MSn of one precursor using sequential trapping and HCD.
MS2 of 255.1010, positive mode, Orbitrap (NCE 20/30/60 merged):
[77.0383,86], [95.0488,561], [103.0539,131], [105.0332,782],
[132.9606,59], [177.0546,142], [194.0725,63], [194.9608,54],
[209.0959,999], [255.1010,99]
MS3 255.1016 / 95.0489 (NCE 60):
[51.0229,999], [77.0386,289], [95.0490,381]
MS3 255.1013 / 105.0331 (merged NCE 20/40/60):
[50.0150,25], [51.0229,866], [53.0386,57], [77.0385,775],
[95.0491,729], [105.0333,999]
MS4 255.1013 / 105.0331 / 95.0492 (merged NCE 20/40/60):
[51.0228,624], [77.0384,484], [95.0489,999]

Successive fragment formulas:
C16H15O3+, minus C9H10O2 gives C7H5O+
Question: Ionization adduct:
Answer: [M+H]+
Question: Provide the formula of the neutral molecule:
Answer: C16H14O3
Question: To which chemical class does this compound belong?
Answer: Benzenoids > Benzene and substituted derivatives > Benzophenones
Question: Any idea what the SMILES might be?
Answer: CC(C(=O)O)c1cccc(C(=O)c2ccccc2)c1
